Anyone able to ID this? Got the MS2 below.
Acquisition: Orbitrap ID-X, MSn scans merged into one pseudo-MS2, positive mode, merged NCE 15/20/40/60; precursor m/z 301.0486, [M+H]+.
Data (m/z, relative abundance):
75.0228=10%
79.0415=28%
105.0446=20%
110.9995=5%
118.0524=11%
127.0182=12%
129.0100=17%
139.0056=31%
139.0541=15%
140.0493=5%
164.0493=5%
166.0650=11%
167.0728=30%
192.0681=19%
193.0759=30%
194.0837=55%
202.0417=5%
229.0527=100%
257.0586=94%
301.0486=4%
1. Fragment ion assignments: 257.0586 C13H10ClN4+, 110.9995 C6H4Cl+, 79.0415 C5H5N+, 75.0228 C6H3+
2. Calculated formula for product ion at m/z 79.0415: C5H5N+
3. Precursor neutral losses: CO2 (carbon dioxide) to 257.0586
4. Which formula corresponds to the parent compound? C14H9ClN4O2
5. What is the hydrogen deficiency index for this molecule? 12
6. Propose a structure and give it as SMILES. n1ccc(-c2c(C(=O)O)nnn2-c2ccc(Cl)cc2)cc1
